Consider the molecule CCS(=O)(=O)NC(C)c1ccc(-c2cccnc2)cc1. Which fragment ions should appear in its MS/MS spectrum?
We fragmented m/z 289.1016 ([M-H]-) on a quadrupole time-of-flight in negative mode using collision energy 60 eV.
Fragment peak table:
major (over 30%): 63.963 [O2S-],93.001 [C2H5O2S-]. moderate (5 to 30%): 154.067 [C11H8N-].
